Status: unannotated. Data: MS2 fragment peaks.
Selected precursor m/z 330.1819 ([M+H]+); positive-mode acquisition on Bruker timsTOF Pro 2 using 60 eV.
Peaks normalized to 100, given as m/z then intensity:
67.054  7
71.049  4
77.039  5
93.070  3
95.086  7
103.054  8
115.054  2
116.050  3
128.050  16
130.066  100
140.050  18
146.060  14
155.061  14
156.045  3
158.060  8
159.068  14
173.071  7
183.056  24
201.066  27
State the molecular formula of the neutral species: C18H23N3O3
Translate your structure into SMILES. O=C(NCCC1CCCCO1)NCc1cc(=O)[nH]c2ccccc12
